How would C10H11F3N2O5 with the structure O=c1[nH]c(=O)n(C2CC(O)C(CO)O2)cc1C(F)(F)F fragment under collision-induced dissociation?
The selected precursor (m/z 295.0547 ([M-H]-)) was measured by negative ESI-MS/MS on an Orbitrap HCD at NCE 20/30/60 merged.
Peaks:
41.998 1000 (CNO-),
66.034 90,
116.031 158,
162.017 89,
179.007 117 (C5H2F3N2O2-),
180.028 242,
252.049 229 (C9H9F3NO4-),
295.055 915 (C10H10F3N2O5-)
